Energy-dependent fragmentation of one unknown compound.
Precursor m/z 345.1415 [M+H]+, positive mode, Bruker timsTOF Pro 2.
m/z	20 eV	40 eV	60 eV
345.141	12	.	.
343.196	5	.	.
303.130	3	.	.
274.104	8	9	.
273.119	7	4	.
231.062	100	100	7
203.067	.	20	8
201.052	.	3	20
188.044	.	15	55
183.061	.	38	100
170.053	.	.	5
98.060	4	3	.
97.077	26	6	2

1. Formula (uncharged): C19H18F2N2O2
2. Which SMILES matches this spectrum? Cc1cc(F)ccc1-c1ccc(C(=O)N2CCNC(=O)CC2)cc1F
